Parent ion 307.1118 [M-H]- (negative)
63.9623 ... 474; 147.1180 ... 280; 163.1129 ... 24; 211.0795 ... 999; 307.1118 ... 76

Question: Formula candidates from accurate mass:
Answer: C14H22ClFO4 (0.0 ppm), C18H16F4 (+0.9 ppm), C15H20N2O3S (-1.3 ppm), C16H21O4P (+4.3 ppm); 21 CHNOPSFCl formulas within 5 ppm
Question: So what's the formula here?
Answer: C15H20N2O3S
Question: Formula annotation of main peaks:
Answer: 211.0795 C11H15O2S-; 147.1180 C11H15-; 63.9623 O2S-
Question: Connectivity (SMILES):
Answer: Cc1ccc(C(C)(C)C)cc1S(=O)(=O)Nc1cnoc1C
Question: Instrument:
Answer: Orbitrap ID-X, MSn scans merged into one pseudo-MS2
Question: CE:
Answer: NCE 15/20/40/60 merged
